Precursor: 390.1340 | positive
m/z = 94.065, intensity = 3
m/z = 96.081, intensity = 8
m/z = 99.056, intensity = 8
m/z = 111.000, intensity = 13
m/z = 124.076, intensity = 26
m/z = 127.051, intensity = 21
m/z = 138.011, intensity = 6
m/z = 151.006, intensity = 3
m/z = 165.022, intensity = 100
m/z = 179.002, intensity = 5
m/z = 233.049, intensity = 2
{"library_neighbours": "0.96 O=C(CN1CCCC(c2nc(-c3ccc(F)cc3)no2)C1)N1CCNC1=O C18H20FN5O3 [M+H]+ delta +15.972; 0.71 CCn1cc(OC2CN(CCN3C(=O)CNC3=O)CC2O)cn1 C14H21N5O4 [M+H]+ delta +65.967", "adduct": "[M+H]+", "formula": "C18H20ClN5O3", "fragments": "179.002 C8H4ClN2O+, 165.022 C8H6ClN2+, 127.051 C5H7N2O2+, 124.076 C7H10NO+, 111.000 C6H4Cl+, 99.056 C4H7N2O+, 96.081 C6H10N+, 94.065 C6H8N+", "smiles": "O=C(CN1CCCC(c2nc(-c3ccc(Cl)cc3)no2)C1)N1CCNC1=O", "instrument": "Bruker timsTOF Pro 2", "collision_energy": "60 eV", "ccs": "200.1"}
